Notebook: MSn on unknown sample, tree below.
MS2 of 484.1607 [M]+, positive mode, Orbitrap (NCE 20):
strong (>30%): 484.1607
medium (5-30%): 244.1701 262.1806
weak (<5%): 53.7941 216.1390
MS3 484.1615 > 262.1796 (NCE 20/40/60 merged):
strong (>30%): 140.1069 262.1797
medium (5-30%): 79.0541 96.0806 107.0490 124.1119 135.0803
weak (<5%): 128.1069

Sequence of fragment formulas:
C26H30NO4S2+ -(C10H6O2S2)-> C16H24NO2+
{"formula": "C26H30NO4S2+", "smiles": "O=C(OC1C[N+]2(CCCOc3ccccc3)CCC1CC2)C(O)(c1cccs1)c1cccs1", "name": "Aclidinium"}
